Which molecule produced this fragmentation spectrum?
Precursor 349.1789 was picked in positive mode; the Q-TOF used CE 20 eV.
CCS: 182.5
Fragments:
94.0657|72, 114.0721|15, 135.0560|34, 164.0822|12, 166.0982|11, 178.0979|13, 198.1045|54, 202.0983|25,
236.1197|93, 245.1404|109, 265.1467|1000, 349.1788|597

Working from [M+H]+: M = 349.1789 - 1.0073 = 348.1716 Da.
Elemental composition C16H21FN6O2 (+1.8 ppm, RDBE 9), picked from 54 formulas within 10 ppm.
Working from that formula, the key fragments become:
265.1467 C13H18FN4O+, loss of C3H4N2O
236.1197 C12H15FN3O+, loss of C4H7N3O
198.1045 C9H13FN3O+, loss of C7H9N3O
Substructure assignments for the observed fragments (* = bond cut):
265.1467 *CN1CC(F)CC1CNC(=O)c1n[nH]c2c1CCC2
236.1197 *CC(F)CC(*)CNC(=O)c1n[nH]c2c1CCC2
198.1045 *CC1CC(F)CN1Cc1noc(C)n1
Our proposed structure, N(CC1CC(F)CN1Cc1noc(C)n1)C(=O)c1n[nH]c2c1CCC2, matches the formula C16H21FN6O2.
